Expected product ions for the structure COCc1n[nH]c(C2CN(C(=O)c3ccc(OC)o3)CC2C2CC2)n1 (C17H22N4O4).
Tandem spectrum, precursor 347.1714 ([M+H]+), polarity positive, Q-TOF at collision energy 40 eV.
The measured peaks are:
125.0240 [100][C6H5O3+]  217.1093 [21][C11H13N4O+]  160.0878 [14][C9H10N3+]  161.0969 [12]  174.1035 [11][C10H12N3+]  188.0828 [9][C10H10N3O+]  108.0566 [7][C5H6N3+]  132.0789 [5][C9H10N+]  163.0872 [5][C9H11N2O+]  146.0728 [3][C8H8N3+]  91.0550 [3][C7H7+]  133.0692 [3]
Ion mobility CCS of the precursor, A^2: 183.2
